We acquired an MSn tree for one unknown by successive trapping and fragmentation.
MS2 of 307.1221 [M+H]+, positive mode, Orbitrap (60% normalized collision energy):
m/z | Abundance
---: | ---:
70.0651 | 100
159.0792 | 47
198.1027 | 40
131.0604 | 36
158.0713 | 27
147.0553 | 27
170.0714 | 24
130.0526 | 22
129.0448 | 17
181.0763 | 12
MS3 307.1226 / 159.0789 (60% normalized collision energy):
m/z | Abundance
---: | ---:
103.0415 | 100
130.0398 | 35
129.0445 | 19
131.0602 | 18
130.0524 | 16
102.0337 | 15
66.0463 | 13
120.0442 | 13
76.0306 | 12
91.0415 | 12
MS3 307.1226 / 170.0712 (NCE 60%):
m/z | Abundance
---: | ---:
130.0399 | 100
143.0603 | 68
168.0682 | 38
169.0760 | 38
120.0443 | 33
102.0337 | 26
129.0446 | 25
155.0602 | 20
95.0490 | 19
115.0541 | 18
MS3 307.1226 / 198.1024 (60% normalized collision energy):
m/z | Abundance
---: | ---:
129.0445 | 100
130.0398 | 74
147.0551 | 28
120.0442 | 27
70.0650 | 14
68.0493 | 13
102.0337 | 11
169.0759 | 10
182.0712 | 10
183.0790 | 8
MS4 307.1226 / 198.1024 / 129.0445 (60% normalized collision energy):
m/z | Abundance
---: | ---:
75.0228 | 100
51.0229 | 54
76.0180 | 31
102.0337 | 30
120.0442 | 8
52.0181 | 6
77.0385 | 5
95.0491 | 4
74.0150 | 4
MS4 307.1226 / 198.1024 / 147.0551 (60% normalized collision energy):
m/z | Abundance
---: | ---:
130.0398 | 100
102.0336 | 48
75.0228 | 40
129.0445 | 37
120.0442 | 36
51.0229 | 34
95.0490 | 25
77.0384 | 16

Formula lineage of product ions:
C14H19N4O2S+, minus C5H10NO2S gives C9H9N3+
C14H19N4O2S+, minus C4H11NO2S gives C10H8N3+
C14H19N4O2S+, minus C2H7NO2S gives C12H12N3+, minus C4H7N gives C8H5N2+
Formula	C14H18N4O2S
Smiles	CN(C1CCN(c2cnc3ccccc3n2)C1)S(C)(=O)=O
